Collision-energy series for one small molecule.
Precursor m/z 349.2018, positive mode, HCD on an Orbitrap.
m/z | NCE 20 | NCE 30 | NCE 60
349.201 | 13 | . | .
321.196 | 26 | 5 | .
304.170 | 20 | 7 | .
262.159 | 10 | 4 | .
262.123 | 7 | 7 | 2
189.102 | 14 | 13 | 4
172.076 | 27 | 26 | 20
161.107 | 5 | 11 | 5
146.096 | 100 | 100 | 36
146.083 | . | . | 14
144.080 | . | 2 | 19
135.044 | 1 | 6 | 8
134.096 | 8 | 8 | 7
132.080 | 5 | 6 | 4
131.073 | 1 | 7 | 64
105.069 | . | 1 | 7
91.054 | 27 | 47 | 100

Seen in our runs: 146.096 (C10H12N+) tops the low-energy scan, 91.054 (C7H7+) tops the high-energy scan.
Q: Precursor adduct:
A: [M+H]+
Q: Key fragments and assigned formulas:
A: 146.096 C10H12N+, 144.080 C10H10N+, 131.073 C9H9N+, 91.054 C7H7+
Q: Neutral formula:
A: C21H24N4O
Q: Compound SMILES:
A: Cc1ccc(-n2cc(C(=O)NC(C)CCc3ccccc3)nn2)cc1C
